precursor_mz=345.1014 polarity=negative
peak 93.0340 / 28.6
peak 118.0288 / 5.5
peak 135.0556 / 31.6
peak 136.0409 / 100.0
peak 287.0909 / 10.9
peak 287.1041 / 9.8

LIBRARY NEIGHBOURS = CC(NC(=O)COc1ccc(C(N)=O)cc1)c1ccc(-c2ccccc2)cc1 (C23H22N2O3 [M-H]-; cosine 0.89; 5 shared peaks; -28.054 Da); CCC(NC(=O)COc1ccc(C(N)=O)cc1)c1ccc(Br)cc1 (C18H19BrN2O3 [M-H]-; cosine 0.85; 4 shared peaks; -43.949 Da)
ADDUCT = [M-H]-
CANDIDATE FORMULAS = C11H18F4N4O2S (0.0 ppm), C18H19ClN2O3 (+0.7 ppm), C13H28Cl2N2S2 (+4.6 ppm); 90 CHNOPSFCl formulas within 10 ppm
FORMULA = C18H19ClN2O3
FRAGMENTS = 136.0409 C7H6NO2-; 118.0288 C7H4NO-; 93.0340 C6H5O-
SMILES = NC(=O)c1ccc(OCC(=O)NCCCc2ccc(Cl)cc2)cc1
NAME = 4-({[3-(4-chlorophenyl)propyl]carbamoyl}methoxy)benzamide
INSTRUMENT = Bruker timsTOF Pro 2
COLLISION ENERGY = 40 eV
CCS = 184.6
